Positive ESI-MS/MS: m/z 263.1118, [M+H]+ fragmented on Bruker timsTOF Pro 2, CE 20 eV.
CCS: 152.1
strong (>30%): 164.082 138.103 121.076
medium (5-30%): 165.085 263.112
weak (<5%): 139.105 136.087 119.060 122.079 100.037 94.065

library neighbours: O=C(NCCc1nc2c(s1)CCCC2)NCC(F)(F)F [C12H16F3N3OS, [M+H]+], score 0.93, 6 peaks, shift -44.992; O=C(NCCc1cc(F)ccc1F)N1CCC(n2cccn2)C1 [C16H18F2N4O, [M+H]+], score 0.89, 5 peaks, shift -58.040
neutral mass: 262.1041
formula: C10H13F3N4O
fragments: 164.082 C8H10N3O+, 138.103 C7H12N3+, 121.076 C7H9N2+
smiles: O=C(NCC(F)(F)F)N1CCCC1c1ccn[nH]1
